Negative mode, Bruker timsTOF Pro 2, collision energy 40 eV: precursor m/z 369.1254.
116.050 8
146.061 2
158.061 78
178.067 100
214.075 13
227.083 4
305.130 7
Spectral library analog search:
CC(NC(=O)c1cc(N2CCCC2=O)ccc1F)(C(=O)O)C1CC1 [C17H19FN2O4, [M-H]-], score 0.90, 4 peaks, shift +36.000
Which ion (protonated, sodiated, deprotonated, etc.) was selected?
[M-H]-
Mass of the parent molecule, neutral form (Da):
370.1329
What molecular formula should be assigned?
C20H19FN2O4
Report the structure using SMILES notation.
O=C(NC(Cc1ccccc1)C(=O)O)c1cc(N2CCCC2=O)ccc1F
